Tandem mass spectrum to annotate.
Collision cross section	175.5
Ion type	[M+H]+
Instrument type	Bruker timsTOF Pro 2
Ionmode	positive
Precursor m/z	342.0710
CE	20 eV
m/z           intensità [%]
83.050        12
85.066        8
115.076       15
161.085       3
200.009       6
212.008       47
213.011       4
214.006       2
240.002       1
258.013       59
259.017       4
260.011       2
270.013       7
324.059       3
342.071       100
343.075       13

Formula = C15H20BrNO3
Smiles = Cc1cc(NC(=O)COCC2CCOC2)cc(C)c1Br
